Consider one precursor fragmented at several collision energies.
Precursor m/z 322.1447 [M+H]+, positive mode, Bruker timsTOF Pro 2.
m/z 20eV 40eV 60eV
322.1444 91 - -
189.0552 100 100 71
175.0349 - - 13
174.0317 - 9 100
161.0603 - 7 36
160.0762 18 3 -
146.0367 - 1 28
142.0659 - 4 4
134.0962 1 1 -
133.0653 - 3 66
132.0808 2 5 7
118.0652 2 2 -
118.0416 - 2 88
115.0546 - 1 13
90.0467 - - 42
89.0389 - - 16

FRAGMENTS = 189.0552 C11H9O3+; 161.0603 C10H9O2+; 160.0762 C10H10NO+; 146.0367 C9H6O2+; 133.0653 C9H9O+; 118.0416 C8H6O+; 115.0546 C9H7+; 90.0467 C7H6+
FORMULA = C20H19NO3
NAME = 1-(5-methoxy-2-methyl-1-benzofuran-3-carbonyl)-2-methyl-2,3-dihydro-1H-indole
SMILES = COc1ccc2oc(C)c(C(=O)N3c4ccccc4CC3C)c2c1
